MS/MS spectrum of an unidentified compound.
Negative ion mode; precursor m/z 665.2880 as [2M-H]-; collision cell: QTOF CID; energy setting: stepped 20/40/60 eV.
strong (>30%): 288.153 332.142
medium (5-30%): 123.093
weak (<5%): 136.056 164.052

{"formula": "C17H20FN3O3", "smiles": "Cc1cc(C(NC(=O)c2cn(C(C)C)nc2C)C(=O)O)ccc1F"}
